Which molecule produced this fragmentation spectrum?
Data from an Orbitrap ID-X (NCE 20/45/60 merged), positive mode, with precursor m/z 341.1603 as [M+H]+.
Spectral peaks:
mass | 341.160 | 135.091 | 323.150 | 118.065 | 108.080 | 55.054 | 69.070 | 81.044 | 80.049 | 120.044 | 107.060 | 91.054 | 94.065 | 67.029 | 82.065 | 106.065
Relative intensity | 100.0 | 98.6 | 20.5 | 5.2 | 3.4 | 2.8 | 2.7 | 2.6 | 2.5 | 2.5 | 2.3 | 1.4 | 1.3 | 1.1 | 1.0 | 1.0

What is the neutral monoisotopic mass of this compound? 340.1535. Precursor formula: C18H21N4O3+. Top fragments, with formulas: 323.150 C18H19N4O2+; 108.080 C7H10N+. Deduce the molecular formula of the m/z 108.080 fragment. C7H10N+. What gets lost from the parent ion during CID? H2O (water) to 323.150. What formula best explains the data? C18H20N4O3. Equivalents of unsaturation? 11. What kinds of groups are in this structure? ester, amide, methoxy, aniline nitrogen, benzene ring, piperidine, pyrimidine. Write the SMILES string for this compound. COC(=O)c1ccc(NC(=O)c2cc(N3CCCCC3)ncn2)cc1.
